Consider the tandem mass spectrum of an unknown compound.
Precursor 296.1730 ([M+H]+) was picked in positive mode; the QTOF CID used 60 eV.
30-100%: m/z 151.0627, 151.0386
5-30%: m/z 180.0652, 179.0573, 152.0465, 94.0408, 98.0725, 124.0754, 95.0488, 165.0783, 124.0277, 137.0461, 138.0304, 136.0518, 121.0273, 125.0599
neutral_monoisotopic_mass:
295.1644
Elemental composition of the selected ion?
C13H22N5O3+
Single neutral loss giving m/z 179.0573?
C6H15NO
Neutral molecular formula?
C13H21N5O3
double_bond_equivalents:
6
Notes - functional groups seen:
alcohol; methoxy; aniline nitrogen; urea; pyrimidine
Best-matching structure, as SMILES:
CCC1(O)CN(C(=O)Nc2c(OC)ncnc2N(C)C)C1
Give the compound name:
N-[4-(dimethylamino)-6-methoxypyrimidin-5-yl]-3-ethyl-3-hydroxyazetidine-1-carboxamide
